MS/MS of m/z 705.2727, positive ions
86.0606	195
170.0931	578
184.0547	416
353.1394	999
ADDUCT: [2M+H]+
FORMULA: C14H20N6O3S
SMILES: Cc1noc(C2CC(O)CN2C(=O)Nc2nnc(C(C)(C)C)s2)n1
INSTRUMENT: Bruker timsTOF Pro 2
COLLISION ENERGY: 20/40/60 eV combined
CCS: 257.0
